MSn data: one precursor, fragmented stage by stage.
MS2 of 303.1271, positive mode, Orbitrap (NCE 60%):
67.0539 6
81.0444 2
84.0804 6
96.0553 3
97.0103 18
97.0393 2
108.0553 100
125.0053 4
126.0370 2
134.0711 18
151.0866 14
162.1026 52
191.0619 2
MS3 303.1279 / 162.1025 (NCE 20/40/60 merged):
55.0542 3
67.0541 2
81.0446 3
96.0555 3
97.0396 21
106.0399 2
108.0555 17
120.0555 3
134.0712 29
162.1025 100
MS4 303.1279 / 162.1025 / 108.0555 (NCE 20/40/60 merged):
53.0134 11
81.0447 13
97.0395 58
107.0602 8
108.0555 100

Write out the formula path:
C15H19N4OS+, minus C6H7NOS gives C9H12N3+, minus C4H6 gives C5H6N3+
1. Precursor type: [M+H]+
2. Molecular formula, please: C15H18N4OS
3. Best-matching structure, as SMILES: O=C(Cc1ccsc1)NCC1CCCN1c1ncccn1
